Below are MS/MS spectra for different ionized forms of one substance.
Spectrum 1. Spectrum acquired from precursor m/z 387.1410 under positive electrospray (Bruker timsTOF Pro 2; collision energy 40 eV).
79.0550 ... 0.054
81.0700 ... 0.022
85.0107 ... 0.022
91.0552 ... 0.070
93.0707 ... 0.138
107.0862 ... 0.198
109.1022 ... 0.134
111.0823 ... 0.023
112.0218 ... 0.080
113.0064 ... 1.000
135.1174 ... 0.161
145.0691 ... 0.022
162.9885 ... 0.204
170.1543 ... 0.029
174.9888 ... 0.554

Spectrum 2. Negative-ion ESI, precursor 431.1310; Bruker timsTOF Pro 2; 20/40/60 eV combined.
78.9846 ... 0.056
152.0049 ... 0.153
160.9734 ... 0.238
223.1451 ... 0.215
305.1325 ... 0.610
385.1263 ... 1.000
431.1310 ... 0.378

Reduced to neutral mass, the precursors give 386.1337 from 387.1410 as [M+H]+; 386.1328 from 431.1310 as [M+HCOO]-.
Q: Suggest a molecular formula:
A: C17H26N2O4S2
Q: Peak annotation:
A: from the [M+H]+ precursor, 174.9888 C6H7O2S2+, 162.9885 C5H7O2S2+, 135.1174 C10H15+, 107.0862 C8H11+, 93.0707 C7H9+
Q: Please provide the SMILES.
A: N(Cc1ccc(S(C)(=O)=O)s1)C(=O)NC1CCC2(CCOCC2)CC1
